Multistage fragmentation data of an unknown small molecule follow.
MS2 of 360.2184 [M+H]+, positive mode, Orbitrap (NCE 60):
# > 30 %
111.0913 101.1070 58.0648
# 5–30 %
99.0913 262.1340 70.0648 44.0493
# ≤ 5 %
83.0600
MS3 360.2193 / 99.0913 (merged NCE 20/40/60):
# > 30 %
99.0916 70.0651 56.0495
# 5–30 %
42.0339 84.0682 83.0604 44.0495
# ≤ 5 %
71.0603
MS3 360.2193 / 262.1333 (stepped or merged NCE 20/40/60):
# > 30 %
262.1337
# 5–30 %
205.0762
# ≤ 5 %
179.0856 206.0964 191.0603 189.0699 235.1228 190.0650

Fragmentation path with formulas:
C22H26N5+, minus C17H15N3 gives C5H11N2+
C22H26N5+, minus C5H10N2 gives C17H16N3+
Question: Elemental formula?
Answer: C22H25N5
Question: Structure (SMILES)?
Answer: CN1CCN(C=Nc2nc3c(c(-c4ccccc4)c2C#N)CCCC3)CC1
